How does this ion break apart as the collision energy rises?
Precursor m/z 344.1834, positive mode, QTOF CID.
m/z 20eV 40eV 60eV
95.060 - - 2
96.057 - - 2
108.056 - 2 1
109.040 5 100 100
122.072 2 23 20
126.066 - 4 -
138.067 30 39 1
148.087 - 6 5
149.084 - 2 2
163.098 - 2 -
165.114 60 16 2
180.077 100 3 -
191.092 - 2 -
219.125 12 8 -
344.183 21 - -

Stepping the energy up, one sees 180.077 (C8H10N3O2+) lose its lead to 109.040 (C5H5N2O+).
{"adduct": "[M+H]+", "fragments": "219.125 C11H15N4O+; 180.077 C8H10N3O2+; 165.114 C8H13N4+; 138.067 C6H8N3O+; 122.072 C6H8N3+; 109.040 C5H5N2O+", "formula": "C16H21N7O2", "smiles": "Cc1cc(C(=O)NCCC(=O)N2CCN(c3ncccn3)CC2)[nH]n1"}
